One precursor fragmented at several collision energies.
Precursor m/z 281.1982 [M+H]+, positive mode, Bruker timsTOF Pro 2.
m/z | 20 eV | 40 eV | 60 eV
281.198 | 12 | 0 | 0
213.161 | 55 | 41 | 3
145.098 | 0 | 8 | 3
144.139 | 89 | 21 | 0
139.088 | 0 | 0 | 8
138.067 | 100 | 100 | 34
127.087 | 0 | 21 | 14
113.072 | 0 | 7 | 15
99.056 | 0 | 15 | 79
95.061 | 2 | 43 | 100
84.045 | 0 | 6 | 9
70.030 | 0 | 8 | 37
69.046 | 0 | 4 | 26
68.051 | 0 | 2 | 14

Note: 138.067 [C6H8N3O+] is the top peak at low CE, replaced by 95.061 [C5H7N2+] once the energy is high.
fragments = 213.161 C11H21N2O2+, 144.139 C8H18NO+, 138.067 C6H8N3O+, 127.087 C6H11N2O+, 113.072 C5H9N2O+, 99.056 C4H7N2O+, 95.061 C5H7N2+, 70.030 C3H4NO+
formula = C14H24N4O2
smiles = CC(C)C1CN(C(=O)NCCn2cccn2)CCCO1
